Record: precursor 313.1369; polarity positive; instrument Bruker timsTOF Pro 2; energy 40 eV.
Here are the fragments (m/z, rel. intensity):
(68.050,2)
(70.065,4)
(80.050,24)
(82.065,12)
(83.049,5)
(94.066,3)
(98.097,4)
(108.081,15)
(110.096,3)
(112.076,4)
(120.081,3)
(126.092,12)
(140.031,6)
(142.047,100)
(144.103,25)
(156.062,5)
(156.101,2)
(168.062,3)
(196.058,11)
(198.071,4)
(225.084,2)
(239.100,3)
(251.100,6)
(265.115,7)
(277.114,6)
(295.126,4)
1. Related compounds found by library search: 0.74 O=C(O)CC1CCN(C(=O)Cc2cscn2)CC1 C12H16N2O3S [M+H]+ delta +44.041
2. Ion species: [M+H]+
3. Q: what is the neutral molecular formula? C15H18F2N2O3
4. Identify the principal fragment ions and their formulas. 144.103 C7H14NO2+, 142.047 C7H6F2N+, 108.081 C7H10N+, 82.065 C5H8N+, 80.050 C5H6N+
5. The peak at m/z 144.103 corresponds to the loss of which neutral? C8H5F2NO
6. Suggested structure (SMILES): C1CC(N2CC(O)CC2CO)C(=O)N1c1c(F)cccc1F
7. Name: (2S,4S)-1'-(2,6-difluorophenyl)-4-hydroxy-2-(hydroxymethyl)-[1,3'-bipyrrolidin]-2'-one
